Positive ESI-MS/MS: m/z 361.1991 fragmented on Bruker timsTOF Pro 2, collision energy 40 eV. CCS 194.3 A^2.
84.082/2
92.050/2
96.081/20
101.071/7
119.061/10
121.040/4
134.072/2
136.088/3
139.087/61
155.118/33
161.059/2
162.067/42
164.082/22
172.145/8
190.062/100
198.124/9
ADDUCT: [M+H]+
FORMULA: C17H24N6O3
FRAGMENTS: 190.062 C9H8N3O2+, 164.082 C8H10N3O+, 162.067 C8H8N3O+, 155.118 C8H15N2O+, 139.087 C7H11N2O+
SMILES: CNC(=O)CN1CCC(NC(=O)Nc2cc(-c3ccco3)nn2C)CC1
